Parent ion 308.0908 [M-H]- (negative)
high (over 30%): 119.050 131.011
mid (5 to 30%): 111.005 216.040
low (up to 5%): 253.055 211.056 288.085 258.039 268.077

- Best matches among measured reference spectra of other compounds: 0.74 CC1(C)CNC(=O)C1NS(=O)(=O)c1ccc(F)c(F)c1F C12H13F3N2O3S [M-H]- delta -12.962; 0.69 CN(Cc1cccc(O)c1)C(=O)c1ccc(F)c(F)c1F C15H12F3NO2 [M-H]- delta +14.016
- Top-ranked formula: C16H14F3NO2
- Which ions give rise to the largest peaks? 288.085 C16H12F2NO2-; 253.055 C15H8FNO2-; 131.011 C6H2F3-; 119.050 C8H7O-; 111.005 C6HF2-
- Structure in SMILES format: CC(c1cccc(O)c1)N(C)C(=O)c1ccc(F)c(F)c1F
- MS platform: Bruker timsTOF Pro 2
- Collision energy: 40 eV
- CCS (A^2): 169.8
